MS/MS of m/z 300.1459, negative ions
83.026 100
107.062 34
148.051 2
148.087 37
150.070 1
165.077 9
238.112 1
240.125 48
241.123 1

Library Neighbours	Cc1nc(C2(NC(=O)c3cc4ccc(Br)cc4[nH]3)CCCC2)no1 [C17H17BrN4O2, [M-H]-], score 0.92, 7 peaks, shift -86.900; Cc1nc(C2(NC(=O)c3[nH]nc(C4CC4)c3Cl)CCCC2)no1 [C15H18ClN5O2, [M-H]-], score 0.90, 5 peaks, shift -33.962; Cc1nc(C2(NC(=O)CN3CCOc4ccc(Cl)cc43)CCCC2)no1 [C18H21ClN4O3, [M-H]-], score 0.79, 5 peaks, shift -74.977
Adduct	[M-H]-
Formula	C15H19N5O2
Fragments	240.125 C13H14N5-, 148.087 C8H10N3-, 107.062 C6H7N2-, 83.026 C3H3N2O-
Groups	amide, pyrazole
Smiles	C1(c2cc(C(=O)NC3(c4noc(C)n4)CCCC3)n[nH]2)CC1
Instrument	Bruker timsTOF Pro 2
Collision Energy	40 eV
Ccs	175.9
